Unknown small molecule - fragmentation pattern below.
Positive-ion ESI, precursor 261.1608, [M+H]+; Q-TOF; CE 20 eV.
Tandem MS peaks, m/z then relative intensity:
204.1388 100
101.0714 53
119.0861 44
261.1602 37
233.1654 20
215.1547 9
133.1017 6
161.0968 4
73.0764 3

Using [M+H]+, the arithmetic 261.1608 - 1.0073 gives 260.1535 Da for M.
For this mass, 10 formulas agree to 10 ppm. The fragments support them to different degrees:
C12H21FN2O3 -0.4 ppm, 23%
C15H20N2O2 +4.0 ppm, 100%
C10H21ClN6 +7.3 ppm, 45%
C10H18F2N6 -9.9 ppm, 26%
C8H17FN8O +9.9 ppm, 96%
C8H17FN8O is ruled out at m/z 215.1547, a fragment that C15H20N2O2 explains as C14H19N2+.
Top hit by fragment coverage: C15H20N2O2 [+4.0 ppm, RDBE 7]
Peak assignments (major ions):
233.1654 C14H21N2O+, loss of carbon monoxide (CO)
215.1547 C14H19N2+, loss of CH2O2
204.1388 C13H18NO+, loss of C2H3NO
161.0968 C11H13O+, loss of C4H8N2O
133.1017 C10H13+, loss of C5H8N2O2
119.0861 C9H11+, loss of C6H10N2O2
101.0714 C4H9N2O+, loss of C11H12O
What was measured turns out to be Cc1ccc(CCC(=O)N2CCNC(=O)C2)c(C)c1, i.e. C15H20N2O2.
